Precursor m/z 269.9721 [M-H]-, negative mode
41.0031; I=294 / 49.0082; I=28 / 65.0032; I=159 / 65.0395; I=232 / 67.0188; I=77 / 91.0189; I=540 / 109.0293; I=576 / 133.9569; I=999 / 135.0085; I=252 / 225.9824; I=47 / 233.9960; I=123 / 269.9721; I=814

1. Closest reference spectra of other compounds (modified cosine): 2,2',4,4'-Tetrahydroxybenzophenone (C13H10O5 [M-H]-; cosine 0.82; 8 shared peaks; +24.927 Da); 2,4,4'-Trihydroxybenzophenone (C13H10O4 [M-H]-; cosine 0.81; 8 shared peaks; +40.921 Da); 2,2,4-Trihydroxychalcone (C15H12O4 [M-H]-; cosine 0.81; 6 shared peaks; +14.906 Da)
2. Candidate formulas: C8H3FN3O5P (-0.2 ppm), C5H8Cl2N5O2P (+0.4 ppm), C11H7Cl2NO3 (-3.4 ppm); 13 CHNOPSFCl formulas within 5 ppm
3. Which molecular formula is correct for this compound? C11H7Cl2NO3
4. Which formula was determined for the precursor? C11H6Cl2NO3-
5. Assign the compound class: Organic oxygen compounds > Organooxygen compounds
6. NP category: Alkaloids > Proline alkaloids > Pyrrole alkaloids
7. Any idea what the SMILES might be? O=C(c1cc(Cl)c(Cl)[nH]1)c1c(O)cccc1O
8. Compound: Pyoluteorin
9. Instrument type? Orbitrap ID-X, MSn scans merged into one pseudo-MS2
10. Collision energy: stepped or merged NCE 20/30/40/45/60
